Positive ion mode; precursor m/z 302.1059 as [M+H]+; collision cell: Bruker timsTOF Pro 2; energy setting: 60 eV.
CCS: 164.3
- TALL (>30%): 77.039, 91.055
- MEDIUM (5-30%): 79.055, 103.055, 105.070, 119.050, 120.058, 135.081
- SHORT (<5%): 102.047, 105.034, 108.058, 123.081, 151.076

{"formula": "C13H19NO5S", "smiles": "COc1cc(C)c(S(=O)(=O)N(C)C(C)C(=O)O)cc1C"}
